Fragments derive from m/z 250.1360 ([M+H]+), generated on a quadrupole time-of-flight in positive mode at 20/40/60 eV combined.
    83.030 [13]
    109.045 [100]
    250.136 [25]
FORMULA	C13H16FN3O
DIAGNOSTIC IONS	109.045 = fluorobenzyl
SMILES	CC(C)(C)c1nnc(NCc2ccc(F)cc2)o1
